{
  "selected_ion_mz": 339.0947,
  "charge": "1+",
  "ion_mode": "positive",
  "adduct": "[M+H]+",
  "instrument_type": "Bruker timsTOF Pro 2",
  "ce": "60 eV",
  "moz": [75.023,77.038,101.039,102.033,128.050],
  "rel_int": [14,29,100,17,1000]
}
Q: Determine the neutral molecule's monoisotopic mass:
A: 338.0878
Q: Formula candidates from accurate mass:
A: C16H13F3N2O3 (-1.2 ppm), C11H22ClF3N2S2 (+2.7 ppm), C14H13ClF2N6 (+4.7 ppm); 102 CHNOPSFCl formulas within 10 ppm
Q: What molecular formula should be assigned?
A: C16H13F3N2O3
Q: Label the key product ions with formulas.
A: 128.050 C9H6N+
Q: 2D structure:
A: O=C(O)C1CN(C(=O)c2ccc3ccccc3n2)CC1C(F)(F)F
